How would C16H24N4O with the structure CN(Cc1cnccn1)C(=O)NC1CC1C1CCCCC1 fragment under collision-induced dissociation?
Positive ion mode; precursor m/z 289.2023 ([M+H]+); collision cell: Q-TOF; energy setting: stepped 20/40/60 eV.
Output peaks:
dominant, > 30 %:
124.0878 / 93.0452 / 150.0670
intermediate, 5–30 %:
81.0450 / 66.0344 / 289.2030
minor, ≤ 5 %:
109.0766 / 83.0609 / 168.1379
Ion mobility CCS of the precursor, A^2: 176.5
